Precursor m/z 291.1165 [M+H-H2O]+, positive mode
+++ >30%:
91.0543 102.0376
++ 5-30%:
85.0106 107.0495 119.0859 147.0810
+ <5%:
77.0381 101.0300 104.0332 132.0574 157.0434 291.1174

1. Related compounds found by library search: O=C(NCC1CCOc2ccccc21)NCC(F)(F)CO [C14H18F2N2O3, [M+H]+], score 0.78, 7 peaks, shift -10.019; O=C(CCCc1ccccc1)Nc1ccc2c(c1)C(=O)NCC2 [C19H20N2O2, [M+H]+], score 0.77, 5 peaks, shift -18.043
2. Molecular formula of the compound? C15H20N2O3S
3. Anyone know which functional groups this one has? urea, benzene ring
4. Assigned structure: C=CCOc1ccccc1CNC(=O)NC1CCS(=O)C1
5. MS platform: Bruker timsTOF Pro 2
6. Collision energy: 20/40/60 eV combined
7. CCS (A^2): 161.4
